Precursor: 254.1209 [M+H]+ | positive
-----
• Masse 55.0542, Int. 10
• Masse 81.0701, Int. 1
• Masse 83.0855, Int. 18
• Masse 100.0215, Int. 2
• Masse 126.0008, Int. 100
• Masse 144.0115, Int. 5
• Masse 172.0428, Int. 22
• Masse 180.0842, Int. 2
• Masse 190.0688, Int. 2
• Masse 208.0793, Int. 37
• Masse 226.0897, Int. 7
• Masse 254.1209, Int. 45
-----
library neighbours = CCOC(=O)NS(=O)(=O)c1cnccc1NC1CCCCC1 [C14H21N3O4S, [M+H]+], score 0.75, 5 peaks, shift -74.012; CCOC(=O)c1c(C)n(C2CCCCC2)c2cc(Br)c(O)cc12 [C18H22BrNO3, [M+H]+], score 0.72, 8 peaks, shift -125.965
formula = C13H19NO2S
fragments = 226.0897 C11H16NO2S+, 208.0793 C11H14NOS+, 172.0428 C7H10NO2S+, 144.0115 C5H6NO2S+, 126.0008 C5H4NOS+, 83.0855 C6H11+, 55.0542 C4H7+
smiles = C1(c2csc(N)c2C(=O)OCC)CCCCC1
name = ethyl 2-amino-4-cyclohexylthiophene-3-carboxylate
instrument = Orbitrap ID-X
collision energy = 30% (normalized)
